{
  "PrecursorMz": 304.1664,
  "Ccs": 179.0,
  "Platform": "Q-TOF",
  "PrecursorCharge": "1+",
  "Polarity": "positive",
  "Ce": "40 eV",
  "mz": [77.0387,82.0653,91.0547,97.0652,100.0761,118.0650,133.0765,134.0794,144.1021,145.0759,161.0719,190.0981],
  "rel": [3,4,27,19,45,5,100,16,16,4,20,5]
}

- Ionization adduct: [M+H]+
- Deduce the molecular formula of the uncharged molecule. C16H21N3O3
- Tentative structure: Cc1cccc(-c2noc(CNC3(CO)CCOCC3)n2)c1
